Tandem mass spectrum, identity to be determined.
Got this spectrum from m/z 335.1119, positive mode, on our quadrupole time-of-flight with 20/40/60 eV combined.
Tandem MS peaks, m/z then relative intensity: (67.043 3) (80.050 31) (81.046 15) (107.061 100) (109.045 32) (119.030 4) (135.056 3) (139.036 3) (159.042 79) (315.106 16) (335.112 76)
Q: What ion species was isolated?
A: [M+H]+
Q: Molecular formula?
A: C16H13F3N4O
Q: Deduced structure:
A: C1CC1(c1nc(Cc2ccc(C(F)(F)F)cc2)no1)n1cccn1
